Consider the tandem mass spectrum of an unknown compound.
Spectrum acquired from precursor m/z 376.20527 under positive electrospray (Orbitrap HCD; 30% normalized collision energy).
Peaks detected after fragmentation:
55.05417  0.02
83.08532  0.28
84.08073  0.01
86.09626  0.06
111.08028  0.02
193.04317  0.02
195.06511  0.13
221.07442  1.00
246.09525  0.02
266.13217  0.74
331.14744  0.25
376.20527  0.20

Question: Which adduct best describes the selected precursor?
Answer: [M+H]+
Question: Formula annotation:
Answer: C20H29N3O2S
Question: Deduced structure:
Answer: COc1ccc2sc(N(CCCN(C)C)C(=O)C3CCCCC3)nc2c1
